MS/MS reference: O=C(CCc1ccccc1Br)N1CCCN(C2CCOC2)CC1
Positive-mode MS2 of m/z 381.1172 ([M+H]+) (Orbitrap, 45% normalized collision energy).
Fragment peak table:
dominant (over 30%)	171.1491	182.9802	268.0330	114.0911	58.0650
intermediate (5 to 30%)	210.9753	143.1177	100.0755	72.0806	126.0911	128.1068	338.0746
